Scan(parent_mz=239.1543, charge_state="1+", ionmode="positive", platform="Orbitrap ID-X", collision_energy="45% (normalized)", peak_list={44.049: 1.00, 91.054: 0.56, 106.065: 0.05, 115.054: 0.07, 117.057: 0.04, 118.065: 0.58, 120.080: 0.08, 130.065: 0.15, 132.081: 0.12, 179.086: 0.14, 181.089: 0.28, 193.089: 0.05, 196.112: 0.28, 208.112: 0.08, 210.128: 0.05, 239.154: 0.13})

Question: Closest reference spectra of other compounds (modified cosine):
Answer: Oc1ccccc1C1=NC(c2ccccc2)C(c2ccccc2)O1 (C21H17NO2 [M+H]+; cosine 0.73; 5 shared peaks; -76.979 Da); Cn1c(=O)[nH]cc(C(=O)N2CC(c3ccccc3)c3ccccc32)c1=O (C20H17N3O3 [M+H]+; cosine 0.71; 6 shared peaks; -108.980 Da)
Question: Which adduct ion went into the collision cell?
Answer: [M+H]+
Question: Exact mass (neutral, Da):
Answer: 238.1470
Question: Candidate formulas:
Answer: C16H18N2 (+0.1 ppm), C6H16F2N8 (+1.8 ppm), C8H22N4O2S (+2.8 ppm); 4 CHNOPSFCl formulas within 5 ppm
Question: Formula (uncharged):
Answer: C16H18N2
Question: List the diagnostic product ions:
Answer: 91.054 = benzyl/tropylium
Question: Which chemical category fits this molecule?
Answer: 4-phenyltetrahydroisoquinolines
Question: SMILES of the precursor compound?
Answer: CN1Cc2c(N)cccc2C(c2ccccc2)C1
Question: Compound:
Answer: Nomifensine
